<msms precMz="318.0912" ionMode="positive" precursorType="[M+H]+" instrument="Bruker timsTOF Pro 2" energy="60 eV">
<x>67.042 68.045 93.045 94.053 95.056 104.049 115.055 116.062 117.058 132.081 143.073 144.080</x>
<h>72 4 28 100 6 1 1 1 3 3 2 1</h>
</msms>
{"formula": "C15H15N3O3S", "fragments": "94.053 C5H6N2+; 93.045 C5H5N2+; 67.042 C4H5N+", "smiles": "O=C1CCCc2cc(S(=O)(=O)Nc3cccnc3)ccc2N1", "name": "2-oxo-N-(pyridin-3-yl)-2,3,4,5-tetrahydro-1H-1-benzazepine-7-sulfonamide"}
